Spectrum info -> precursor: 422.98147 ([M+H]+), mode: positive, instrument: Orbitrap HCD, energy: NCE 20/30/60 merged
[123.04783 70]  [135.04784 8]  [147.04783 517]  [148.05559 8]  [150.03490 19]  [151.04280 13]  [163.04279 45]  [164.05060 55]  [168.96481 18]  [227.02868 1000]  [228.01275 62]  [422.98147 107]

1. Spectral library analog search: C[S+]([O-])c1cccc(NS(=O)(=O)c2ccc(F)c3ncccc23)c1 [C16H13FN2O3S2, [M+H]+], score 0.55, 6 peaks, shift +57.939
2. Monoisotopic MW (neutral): 421.9736
3. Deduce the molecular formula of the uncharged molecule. C17H12BrFN2O3S
4. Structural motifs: amide; sulfonamide; benzene ring; pyridine; aryl fluoride; aryl bromide
5. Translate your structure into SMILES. O=C(Cc1ccc(Br)cc1)NS(=O)(=O)c1ccc(F)c2ncccc12
